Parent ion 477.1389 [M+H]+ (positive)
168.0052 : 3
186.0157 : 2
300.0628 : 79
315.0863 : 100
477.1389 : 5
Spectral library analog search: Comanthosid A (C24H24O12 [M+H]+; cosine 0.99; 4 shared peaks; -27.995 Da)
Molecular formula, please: C23H24O11
Chemical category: Phenylpropanoids and polyketides / Flavonoids
Top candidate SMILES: COc1ccc(-c2cc(=O)c3c(O)c(OC)c(OC4OC(CO)C(O)C(O)C4O)cc3o2)cc1
Chemical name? linaroside
Instrument: Orbitrap ID-X
Which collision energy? stepped or merged NCE 15/20/60
